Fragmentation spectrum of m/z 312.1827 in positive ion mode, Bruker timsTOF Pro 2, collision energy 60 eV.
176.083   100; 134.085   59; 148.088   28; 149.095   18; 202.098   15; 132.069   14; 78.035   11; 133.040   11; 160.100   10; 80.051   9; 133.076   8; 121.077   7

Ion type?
[M+H]+
Mass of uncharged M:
311.1746
Possible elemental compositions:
C17H21N5O (+2.6 ppm), C13H29NO5S (-3.9 ppm), C14H27F2NO2S (+7.6 ppm), C15H31Cl2NO (-9.1 ppm); 20 CHNOPSFCl formulas within 10 ppm
Write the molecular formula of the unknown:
C17H21N5O
Can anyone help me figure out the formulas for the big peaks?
176.083 C9H10N3O+, 148.088 C8H10N3+, 134.085 C8H10N2+
IHD?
10
Structure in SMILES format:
n1ccc(CNC(=O)c2ccccn2)cc1N1CCN(C)CC1
